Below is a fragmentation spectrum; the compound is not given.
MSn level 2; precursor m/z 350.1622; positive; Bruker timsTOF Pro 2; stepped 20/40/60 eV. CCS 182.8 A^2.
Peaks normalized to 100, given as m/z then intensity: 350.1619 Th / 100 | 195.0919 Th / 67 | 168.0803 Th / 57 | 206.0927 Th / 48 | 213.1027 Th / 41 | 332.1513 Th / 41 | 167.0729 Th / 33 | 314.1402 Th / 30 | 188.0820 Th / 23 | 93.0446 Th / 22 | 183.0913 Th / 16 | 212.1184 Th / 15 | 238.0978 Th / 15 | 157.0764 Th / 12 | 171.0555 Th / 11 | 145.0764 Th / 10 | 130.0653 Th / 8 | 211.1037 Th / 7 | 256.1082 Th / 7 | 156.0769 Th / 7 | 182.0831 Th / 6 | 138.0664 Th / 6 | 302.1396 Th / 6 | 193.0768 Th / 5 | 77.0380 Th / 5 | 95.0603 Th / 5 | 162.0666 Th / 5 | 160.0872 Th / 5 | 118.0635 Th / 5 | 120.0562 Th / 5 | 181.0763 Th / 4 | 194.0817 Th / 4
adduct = [M+H]+
neutral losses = H2O (water) to 332.1513; H4O2 (two waters) to 314.1402
formula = C19H19N5O2
smiles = Cc1cc(C(=O)NC2CCOC2c2ccnn2-c2ccccc2)ncn1
